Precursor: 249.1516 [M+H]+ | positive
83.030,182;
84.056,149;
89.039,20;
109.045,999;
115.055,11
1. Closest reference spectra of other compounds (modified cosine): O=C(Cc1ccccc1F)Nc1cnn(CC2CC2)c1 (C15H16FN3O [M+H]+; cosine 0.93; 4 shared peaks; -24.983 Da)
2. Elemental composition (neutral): C13H17FN4
3. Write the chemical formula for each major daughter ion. 109.045 C7H6F+; 84.056 C3H6N3+
4. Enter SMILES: CC(Cc1ccccc1F)NCc1ncnn1C
5. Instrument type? Bruker timsTOF Pro 2
6. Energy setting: 60 eV
7. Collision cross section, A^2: 153.6
